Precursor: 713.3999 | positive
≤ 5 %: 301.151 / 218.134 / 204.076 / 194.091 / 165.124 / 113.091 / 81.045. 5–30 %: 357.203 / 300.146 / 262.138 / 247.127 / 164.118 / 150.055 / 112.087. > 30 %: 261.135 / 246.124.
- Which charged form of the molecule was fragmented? [2M+H]+
- Molecular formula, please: C18H24N6O2
- What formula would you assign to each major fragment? 357.203 C18H25N6O2+; 300.146 C15H18N5O2+; 261.135 C13H17N4O2+; 246.124 C13H16N3O2+; 164.118 C9H14N3+; 150.055 C8H8NO2+; 112.087 C5H10N3+
- Compound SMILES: c1(CN(C)C(=O)C2CC(=O)N(C3CC3)C2c2cnn(C)c2C)cc[nH]n1
- Which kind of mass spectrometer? Bruker timsTOF Pro 2
- CE: 40 eV
- CCS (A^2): 266.9
